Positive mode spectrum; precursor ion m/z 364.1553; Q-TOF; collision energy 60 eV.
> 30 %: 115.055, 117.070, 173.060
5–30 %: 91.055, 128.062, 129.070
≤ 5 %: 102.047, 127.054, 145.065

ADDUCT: [M+H]+
FORMULA: C22H21NO4
GROUPS: carboxylic acid; amide; benzene ring; pyrrolidine; furan
SMILES: Cc1cc2oc(C(=O)N3CC(C(=O)O)C(c4ccccc4)C3)cc2cc1C
NAME: (3S,4R)-1-(5,6-dimethyl-1-benzofuran-2-carbonyl)-4-phenylpyrrolidine-3-carboxylic acid
